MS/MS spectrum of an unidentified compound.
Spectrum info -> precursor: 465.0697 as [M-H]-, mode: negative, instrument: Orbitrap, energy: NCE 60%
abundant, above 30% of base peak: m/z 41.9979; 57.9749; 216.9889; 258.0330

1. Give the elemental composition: C22H18N4O4S2
2. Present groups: methoxy; carbamate; benzene ring; thiazole
3. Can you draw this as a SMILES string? c1(-c2nc(-c3nc(-c4ccccc4)c(NC(=O)OC)s3)sc2NC(=O)OC)ccccc1
